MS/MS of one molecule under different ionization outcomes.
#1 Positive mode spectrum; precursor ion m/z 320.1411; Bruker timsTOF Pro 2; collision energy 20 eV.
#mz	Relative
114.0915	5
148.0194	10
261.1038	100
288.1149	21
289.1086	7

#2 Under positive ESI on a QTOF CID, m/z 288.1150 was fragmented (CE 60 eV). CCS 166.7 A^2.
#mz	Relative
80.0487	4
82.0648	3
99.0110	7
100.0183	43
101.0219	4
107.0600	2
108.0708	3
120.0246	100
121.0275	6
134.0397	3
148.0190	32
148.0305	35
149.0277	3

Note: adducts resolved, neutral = 319.1338 from 320.1411 as [M+H]+, 319.1339 from 288.1150 as [M+H-CH3OH]+.
1. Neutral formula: C16H18FN3O3
2. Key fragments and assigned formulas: from the [M+H-CH3OH]+ precursor, 148.0190 C8H3FNO+, 120.0246 C7H3FN+, 100.0183 C7H2N+, 82.0648 C5H8N+, 80.0487 C5H6N+
3. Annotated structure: CNC(=O)C1(COC)CCCN1C(=O)c1ccc(F)c(C#N)c1
